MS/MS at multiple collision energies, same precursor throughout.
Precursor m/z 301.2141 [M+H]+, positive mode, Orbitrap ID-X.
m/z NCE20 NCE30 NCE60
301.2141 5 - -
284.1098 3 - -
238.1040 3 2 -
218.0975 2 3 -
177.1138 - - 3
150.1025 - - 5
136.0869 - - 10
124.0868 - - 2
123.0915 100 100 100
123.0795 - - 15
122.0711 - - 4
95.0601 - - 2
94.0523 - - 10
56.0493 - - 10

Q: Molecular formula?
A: C16H24N6
Q: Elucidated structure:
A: Cc1nccc(N2CCN(Cc3c(C)nn(C)c3C)CC2)n1
